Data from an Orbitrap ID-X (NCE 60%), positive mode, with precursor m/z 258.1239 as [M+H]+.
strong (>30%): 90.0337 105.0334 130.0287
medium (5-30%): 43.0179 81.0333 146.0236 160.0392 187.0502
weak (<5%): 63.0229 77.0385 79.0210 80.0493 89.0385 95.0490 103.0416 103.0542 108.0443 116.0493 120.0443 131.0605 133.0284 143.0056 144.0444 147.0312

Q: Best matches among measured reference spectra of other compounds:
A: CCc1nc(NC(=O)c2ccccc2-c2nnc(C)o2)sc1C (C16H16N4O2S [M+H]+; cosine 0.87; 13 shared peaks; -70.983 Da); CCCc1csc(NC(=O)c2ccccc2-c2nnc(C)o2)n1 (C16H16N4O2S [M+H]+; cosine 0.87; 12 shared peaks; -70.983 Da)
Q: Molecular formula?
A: C14H15N3O2
Q: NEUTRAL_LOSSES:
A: C4H9N (pyrrolidine) to 187.0502
Q: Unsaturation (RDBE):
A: 9
Q: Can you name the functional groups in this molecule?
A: amide; benzene ring; pyrrolidine
Q: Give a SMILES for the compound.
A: Cc1nnc(-c2ccccc2C(=O)N2CCCC2)o1
